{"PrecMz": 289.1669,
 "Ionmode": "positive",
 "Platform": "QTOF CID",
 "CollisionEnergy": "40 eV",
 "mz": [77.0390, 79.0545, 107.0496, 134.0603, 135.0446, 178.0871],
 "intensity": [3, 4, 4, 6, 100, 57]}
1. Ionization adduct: [M+H]+
2. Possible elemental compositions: C10H23F3N4S (+0.2 ppm), C15H20N4O2 (+3.5 ppm), C12H24N4O2S (-8.2 ppm); 17 CHNOPSFCl formulas within 10 ppm
3. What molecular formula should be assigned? C15H20N4O2
4. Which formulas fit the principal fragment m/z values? 178.0871 C10H12NO2+, 135.0446 C8H7O2+, 134.0603 C8H8NO+
5. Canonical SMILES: Cc1cccc(C(=O)NCCn2cnnc2C(C)C)c1O
